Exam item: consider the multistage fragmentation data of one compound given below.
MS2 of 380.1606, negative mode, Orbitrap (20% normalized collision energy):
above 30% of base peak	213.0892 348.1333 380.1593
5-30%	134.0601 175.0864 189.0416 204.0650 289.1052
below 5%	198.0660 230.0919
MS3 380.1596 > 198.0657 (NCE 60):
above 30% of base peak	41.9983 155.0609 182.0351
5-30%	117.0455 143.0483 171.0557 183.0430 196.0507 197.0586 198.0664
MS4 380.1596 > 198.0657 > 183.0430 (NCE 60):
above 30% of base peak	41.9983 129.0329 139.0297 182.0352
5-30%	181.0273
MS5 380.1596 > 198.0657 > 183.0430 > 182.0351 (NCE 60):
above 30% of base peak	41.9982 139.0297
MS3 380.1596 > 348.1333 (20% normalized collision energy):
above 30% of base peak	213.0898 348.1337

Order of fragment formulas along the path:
C21H22N3O4- -(C10H14O3)-> C11H8N3O- -(CH3)-> C10H5N3O- -(H)-> C10H4N3O-
C21H22N3O4- -(CH4O)-> C20H18N3O3-
ADDUCT	[M-H]-
FORMULA	C21H23N3O4
SMILES	COC(=O)C(Cc1ccccc1)NC(=O)c1cc(C(C)C)nc2onc(C)c12
NAME	EiM08-20111
